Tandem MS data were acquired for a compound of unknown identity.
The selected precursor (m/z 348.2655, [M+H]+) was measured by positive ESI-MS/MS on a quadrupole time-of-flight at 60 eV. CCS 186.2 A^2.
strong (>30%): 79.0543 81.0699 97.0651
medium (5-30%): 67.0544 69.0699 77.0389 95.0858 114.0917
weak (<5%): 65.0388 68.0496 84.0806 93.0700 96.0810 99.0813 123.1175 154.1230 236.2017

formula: C20H33N3O2
smiles: CC(C)c1noc(C(NC2CCCC(C3CC3)C2)C2CCOCC2)n1
